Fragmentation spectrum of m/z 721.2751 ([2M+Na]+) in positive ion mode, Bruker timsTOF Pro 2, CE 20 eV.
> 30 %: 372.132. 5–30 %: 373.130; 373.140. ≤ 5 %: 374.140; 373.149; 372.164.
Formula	C20H19N3O3
